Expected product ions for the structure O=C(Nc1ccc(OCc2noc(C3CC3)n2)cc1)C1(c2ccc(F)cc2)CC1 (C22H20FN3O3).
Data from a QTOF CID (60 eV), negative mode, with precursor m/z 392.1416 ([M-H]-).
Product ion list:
#peak_mz|rel. int.|assignment
78.0348|9.9|C5H4N-
106.0301|18.7|C6H4NO-
109.0405|2.9|C5H5N2O-
131.0491|2.2|C9H7O-
134.0248|100.0|C7H4NO2-
144.0462|2.4|
158.0361|32.4|C8H4N3O-
240.0831|6.4|C15H11FNO-
Ion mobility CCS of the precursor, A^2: 202.1
